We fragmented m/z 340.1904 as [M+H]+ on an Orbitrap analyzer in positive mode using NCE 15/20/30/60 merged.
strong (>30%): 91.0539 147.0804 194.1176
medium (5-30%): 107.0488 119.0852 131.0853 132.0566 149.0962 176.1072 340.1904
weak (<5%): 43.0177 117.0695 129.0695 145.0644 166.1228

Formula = C21H25NO3
Smiles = OC(C)(CCc1ccccc1)C(=O)NC1CCCOc2ccccc21
